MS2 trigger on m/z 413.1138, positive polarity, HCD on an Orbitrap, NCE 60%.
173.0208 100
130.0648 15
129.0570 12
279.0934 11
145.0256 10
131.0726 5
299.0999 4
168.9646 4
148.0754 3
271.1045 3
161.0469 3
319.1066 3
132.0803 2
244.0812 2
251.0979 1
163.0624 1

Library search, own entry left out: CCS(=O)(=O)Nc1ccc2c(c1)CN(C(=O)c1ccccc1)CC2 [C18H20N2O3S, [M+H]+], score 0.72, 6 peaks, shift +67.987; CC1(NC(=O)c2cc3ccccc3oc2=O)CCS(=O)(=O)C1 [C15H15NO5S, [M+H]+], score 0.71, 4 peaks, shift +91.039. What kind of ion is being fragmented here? [M+H]+. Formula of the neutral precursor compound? C19H19F3N2O3S. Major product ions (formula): 279.0934 C17H12FN2O+, 173.0208 C8H4F3O+, 145.0256 C7H4F3+, 130.0648 C9H8N+, 129.0570 C9H7N+. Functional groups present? amide; aniline nitrogen; sulfonamide; benzene ring; trifluoromethyl. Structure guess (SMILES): CCS(=O)(=O)N1CCCc2cc(NC(=O)c3ccccc3C(F)(F)F)ccc21.
